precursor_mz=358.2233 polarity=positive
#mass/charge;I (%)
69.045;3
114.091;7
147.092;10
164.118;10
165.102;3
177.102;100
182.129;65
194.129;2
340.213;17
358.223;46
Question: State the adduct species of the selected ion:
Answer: [M+H]+
Question: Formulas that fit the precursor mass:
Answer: C15H32FNO7 (-0.7 ppm), C14H28ClN9 (+1.1 ppm), C19H27N5O2 (-1.3 ppm), C10H29FN9O2P (-1.6 ppm), C16H28FN5O3 (-4.5 ppm); 16 CHNOPSFCl formulas within 5 ppm
Question: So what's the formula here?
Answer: C19H27N5O2
Question: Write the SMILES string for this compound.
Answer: O=C(CCc1n[nH]c2c1CCCC2)NC1CC(Cn2cccn2)CC1O
Question: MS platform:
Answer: Orbitrap ID-X
Question: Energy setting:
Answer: NCE 20
